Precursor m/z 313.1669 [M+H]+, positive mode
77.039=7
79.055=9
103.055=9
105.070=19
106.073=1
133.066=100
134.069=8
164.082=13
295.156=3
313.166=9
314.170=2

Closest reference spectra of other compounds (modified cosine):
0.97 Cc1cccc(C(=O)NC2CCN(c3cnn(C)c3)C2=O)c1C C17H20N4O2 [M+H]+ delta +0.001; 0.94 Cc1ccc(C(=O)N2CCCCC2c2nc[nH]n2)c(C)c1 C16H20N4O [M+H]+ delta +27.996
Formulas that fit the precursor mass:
C12H23F3N4S (+0.2 ppm), C8H22FN8O2P (+2.8 ppm), C17H20N4O2 (+3.2 ppm), C13H28O6S (-3.3 ppm), C15H30Cl2O2 (-8.5 ppm); 31 CHNOPSFCl formulas within 10 ppm
Give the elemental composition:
C17H20N4O2
Fragment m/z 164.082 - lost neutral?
C9H11NO
Fingerprint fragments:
77.039 = phenyl
SMILES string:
CCc1ccc(C(=O)NC2CCN(c3cnn(C)c3)C2=O)cc1
Instrument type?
Bruker timsTOF Pro 2
CE:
stepped 20/40/60 eV
Collision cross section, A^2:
180.2
